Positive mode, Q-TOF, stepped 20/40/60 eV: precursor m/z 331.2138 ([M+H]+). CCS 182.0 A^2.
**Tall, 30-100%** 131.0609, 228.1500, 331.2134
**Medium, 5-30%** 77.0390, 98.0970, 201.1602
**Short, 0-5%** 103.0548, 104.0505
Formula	C18H26N4O2
Smiles	CCCNC(=O)OCC1CCCCN1Cc1ccc2cn[nH]c2c1
